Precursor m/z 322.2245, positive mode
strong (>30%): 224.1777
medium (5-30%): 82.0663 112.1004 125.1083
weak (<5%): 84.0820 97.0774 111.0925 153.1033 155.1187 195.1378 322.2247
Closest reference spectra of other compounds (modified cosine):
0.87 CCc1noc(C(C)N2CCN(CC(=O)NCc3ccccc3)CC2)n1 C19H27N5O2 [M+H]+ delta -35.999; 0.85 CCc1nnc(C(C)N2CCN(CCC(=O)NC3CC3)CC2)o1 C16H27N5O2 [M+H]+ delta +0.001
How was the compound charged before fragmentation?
[M+H]+
Exact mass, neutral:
321.2165
Formulas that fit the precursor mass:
C16H27N5O2 (+2.3 ppm), C11H28ClN9 (+5.0 ppm), C15H31NO6 (+6.5 ppm), C11H25F2N9 (-8.9 ppm); 10 CHNOPSFCl formulas within 10 ppm
Neutral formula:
C16H27N5O2
Top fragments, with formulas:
224.1777 C12H22N3O+; 125.1083 C7H13N2+; 112.1004 C6H12N2+
Identify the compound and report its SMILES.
CCc1nnc(C(C)N2CCN(CC(=O)N3CCCC3)CC2)o1
Instrument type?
Bruker timsTOF Pro 2
Energy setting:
20/40/60 eV combined
Collision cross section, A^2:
184.1
